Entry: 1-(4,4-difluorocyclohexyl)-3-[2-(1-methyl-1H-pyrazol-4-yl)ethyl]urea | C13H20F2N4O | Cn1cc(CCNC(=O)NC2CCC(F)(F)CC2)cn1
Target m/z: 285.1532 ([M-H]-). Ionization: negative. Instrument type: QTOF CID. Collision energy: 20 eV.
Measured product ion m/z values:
167.0939|1.00 [C7H11N4O-]; 265.1475|0.93 [C13H18FN4O-]; 157.0777|0.66; 285.1564|0.54 [C13H19F2N4O-]; 177.0862|0.16 [C7H11F2N2O-]; 177.0986|0.08; 114.0729|0.07 [C6H9FN-]
Ion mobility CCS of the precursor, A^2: 167.0
